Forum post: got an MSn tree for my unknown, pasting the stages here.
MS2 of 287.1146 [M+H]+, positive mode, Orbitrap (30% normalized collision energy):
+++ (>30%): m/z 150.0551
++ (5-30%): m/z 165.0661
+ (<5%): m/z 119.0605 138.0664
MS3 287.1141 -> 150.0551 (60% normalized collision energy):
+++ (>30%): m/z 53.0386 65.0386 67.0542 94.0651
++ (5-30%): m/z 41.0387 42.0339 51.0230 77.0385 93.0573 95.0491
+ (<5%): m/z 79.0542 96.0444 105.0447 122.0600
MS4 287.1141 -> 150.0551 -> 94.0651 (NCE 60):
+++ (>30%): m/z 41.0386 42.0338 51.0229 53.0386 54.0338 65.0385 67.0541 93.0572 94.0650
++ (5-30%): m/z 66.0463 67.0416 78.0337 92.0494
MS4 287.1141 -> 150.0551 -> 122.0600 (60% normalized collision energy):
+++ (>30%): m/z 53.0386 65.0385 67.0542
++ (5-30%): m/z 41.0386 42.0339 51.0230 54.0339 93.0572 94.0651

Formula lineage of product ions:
C14H15N4O3+ -(C6H7N3O)-> C8H8NO2+ -(C2O2)-> C6H8N+
C14H15N4O3+ -(C6H7N3O)-> C8H8NO2+ -(CO)-> C7H8NO+
Question: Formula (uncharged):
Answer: C14H14N4O3
Question: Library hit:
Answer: Pyridoxal isonicotinoyl hydrazone
Question: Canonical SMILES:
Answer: Cc1ncc(CO)c(C=NNC(=O)c2ccncc2)c1O
